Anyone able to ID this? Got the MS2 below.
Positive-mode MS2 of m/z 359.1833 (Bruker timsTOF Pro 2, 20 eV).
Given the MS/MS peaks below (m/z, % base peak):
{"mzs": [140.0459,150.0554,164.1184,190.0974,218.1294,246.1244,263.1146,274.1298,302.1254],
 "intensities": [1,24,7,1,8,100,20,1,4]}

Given [M+H]+, one obtains M = 359.1833 - 1.0073 = 358.1760 Da.
Formula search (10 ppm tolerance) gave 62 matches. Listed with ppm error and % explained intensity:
C14H23FN6O4 -1.3 ppm, 99%
C17H22N6O3 +1.9 ppm, 100%
C12H23ClN10O +4.3 ppm, 100%
C11H23N10O2P +4.8 ppm, 100%
Tie-break: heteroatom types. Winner C17H22N6O3 (+1.9 ppm, RDBE 10); runner-up C12H23ClN10O needs more element kinds.
Fragment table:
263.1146 C12H15N4O3+, loss of C5H8N2
246.1244 C13H16N3O2+, loss of C4H7N3O
218.1294 C12H16N3O+, loss of C5H7N3O2
164.1184 C9H14N3+, loss of C8H9N3O3
150.0554 C8H8NO2+, loss of C9H15N5O
Fragment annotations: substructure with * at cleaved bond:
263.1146 *C1C(C(=O)N(C)Cc2ncon2)CC(=O)N1C1CC1
246.1244 *C(=O)C1CC(=O)N(C2CC2)C1c1cnn(C)c1C
218.1294 *C1CC(=O)N(C2CC2)C1c1cnn(C)c1C
164.1184 *C(c1cnn(C)c1C)N(*)C1CC1
Compound: c1(C2C(C(=O)N(C)Cc3ncon3)CC(=O)N2C2CC2)cnn(C)c1C; Formula: C17H22N6O3
